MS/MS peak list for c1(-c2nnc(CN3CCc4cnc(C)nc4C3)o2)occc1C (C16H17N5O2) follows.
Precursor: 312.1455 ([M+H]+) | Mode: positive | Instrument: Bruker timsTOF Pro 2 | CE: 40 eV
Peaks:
(94.0658,3)
(107.0605,3) (C6H7N2+)
(121.0763,7) (C7H9N2+)
(122.0843,4) (C7H10N2+)
(133.0761,9) (C8H9N2+)
(135.0915,4) (C8H11N2+)
(147.0792,4)
(148.0874,32) (C8H10N3+)
(149.0953,100)
(162.1031,89) (C9H12N3+)
CCS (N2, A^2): 174.0
